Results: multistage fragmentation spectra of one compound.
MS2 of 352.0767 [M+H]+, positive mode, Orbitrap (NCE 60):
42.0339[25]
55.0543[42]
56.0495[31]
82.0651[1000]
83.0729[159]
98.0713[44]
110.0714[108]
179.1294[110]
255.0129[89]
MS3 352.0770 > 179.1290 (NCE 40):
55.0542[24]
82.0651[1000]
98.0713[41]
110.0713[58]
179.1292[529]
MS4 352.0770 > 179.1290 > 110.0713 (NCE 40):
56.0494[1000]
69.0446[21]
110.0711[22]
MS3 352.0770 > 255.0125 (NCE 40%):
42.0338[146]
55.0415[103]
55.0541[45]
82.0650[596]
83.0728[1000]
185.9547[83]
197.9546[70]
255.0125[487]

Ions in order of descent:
C14H19BrN5O+ -(C5H4BrNO)-> C9H15N4+ -(C4H7N)-> C5H8N3+
C14H19BrN5O+ -(C4H7N3)-> C10H12BrN2O+
Formula	C14H18BrN5O
Smiles	Cc1nnc(CN2CCC(Oc3ccncc3Br)C2)n1C
